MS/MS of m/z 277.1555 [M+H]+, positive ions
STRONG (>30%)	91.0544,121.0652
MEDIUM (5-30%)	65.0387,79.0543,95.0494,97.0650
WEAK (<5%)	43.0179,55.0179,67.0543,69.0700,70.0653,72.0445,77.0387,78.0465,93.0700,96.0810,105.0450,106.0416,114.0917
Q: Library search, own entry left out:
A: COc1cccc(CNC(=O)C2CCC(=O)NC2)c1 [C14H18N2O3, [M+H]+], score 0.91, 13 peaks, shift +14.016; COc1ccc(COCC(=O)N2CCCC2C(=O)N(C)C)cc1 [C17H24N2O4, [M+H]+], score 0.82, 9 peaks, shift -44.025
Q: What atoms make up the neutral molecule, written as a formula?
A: C15H20N2O3
Q: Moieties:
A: methoxy, urea, benzene ring
Q: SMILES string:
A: COc1cccc(CNC(=O)NC2CC3CCC2O3)c1
Q: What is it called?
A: 1-[(3-methoxyphenyl)methyl]-3-{7-oxabicyclo[2.2.1]heptan-2-yl}urea
Q: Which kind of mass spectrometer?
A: Orbitrap ID-X
Q: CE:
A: NCE 60%
